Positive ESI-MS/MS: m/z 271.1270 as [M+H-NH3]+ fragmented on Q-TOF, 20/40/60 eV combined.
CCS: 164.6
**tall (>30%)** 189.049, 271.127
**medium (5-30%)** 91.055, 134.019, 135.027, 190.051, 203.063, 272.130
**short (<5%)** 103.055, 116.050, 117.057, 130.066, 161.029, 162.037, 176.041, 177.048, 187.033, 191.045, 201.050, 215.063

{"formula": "C16H21N3S", "groups": "primary amine, aniline nitrogen, benzene ring, piperidine, thiazole", "smiles": "NCCC1CCN(c2ncc(-c3ccccc3)s2)CC1"}
